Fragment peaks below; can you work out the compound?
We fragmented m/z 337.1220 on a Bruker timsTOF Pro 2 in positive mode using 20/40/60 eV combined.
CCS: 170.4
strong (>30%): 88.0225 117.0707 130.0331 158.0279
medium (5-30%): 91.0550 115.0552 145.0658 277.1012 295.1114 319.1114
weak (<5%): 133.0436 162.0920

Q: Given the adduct [M+H]+, what is the neutral mass? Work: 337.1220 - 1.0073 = 336.1147 Da.
Exam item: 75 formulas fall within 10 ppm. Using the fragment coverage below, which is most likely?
C9H20N8O2S2 -1.0 ppm, 87%
C16H20N2O4S +1.0 ppm, 100%
C13H21FN2O5S -2.4 ppm, 100%
C11H21ClN6O2S +3.6 ppm, 88%
C10H21N6O3PS +4.1 ppm, 100%
Tie-break: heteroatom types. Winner C16H20N2O4S (+1.0 ppm, RDBE 8); runner-up C13H21FN2O5S needs more element kinds.
Fragment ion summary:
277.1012 C14H17N2O2S+, loss of C2H4O2
158.0279 C6H8NO2S+, loss of C10H13NO2
145.0658 C10H9O+, loss of C6H12N2O3S
130.0331 C5H8NOS+, loss of C11H13NO3
117.0707 C9H9+, loss of C7H12N2O4S
115.0552 C9H7+, loss of C7H14N2O4S
88.0225 C3H6NS+, loss of C13H15NO4
Hence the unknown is CC(=O)N1CSCC1C(=O)NCC(Cc1ccccc1)C(=O)O, corresponding to C16H20N2O4S.
Caveat: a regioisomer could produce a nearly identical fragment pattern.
